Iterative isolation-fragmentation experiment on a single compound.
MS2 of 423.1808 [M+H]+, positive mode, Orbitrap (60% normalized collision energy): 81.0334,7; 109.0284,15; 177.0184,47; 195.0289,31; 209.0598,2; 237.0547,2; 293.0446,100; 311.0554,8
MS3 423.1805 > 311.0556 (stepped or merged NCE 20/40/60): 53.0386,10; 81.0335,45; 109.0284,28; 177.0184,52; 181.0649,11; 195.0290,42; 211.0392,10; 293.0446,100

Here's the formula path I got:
C25H27O6+ -(C8H16)-> C17H11O6+
Provide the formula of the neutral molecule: C25H26O6
Assign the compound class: Isoflavonoids / Isoflavans
Biosynthetic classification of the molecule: Shikimates and Phenylpropanoids > Isoflavonoids > Isoflavones
Resolved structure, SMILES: CC(C)=CCc1c(O)c(CC=C(C)C)c2occ(-c3ccc(O)cc3O)c(=O)c2c1O
Proper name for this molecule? 8-prenylluteone
